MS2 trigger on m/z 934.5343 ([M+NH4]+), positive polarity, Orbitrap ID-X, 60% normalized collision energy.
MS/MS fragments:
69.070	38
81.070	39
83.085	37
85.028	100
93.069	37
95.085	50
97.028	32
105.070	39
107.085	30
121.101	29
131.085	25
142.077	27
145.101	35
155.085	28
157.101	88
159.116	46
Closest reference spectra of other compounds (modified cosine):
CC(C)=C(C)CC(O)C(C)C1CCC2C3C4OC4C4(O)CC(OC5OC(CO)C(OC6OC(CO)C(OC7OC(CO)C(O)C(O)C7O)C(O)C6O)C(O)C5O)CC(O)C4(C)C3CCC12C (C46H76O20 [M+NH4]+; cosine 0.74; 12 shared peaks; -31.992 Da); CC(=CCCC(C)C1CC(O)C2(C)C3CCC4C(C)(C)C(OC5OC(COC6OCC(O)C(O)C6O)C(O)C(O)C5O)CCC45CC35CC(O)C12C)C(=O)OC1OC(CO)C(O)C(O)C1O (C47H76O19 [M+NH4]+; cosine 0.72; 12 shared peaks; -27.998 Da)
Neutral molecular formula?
C46H76O18
Which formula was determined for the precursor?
C46H80NO18+
Major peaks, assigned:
85.028 C4H5O2+; 81.070 C6H9+; 69.070 C5H9+
Chemical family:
Lipids and lipid-like molecules > Steroids and steroid derivatives > Steroidal glycosides
Can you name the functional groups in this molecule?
alcohol; glycoside; steroid-type tetracycle
Proposed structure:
CC(C)=C(C)CC(OC1OC(CO)C(O)C(O)C1O)C(C)C1CCC2C3CC=C4CC(OC5OC(COC6OC(CO)C(O)C(O)C6O)C(O)C(O)C5O)CC(O)C4(C)C3CCC12C
Which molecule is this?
challenge-130
